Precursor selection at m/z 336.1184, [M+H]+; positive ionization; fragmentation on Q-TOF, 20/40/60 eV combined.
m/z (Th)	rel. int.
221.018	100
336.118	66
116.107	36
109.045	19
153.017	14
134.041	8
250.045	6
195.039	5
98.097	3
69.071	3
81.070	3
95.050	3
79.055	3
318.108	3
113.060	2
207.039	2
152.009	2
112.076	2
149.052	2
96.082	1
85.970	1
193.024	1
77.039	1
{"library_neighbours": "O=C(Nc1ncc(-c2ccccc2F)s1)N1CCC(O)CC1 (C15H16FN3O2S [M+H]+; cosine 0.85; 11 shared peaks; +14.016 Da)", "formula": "C16H18FN3O2S", "groups": "alcohol; urea; benzene ring; thiazole; aryl fluoride", "smiles": "CC(C)(O)C1CN(C(=O)Nc2ncc(-c3ccccc3F)s2)C1"}
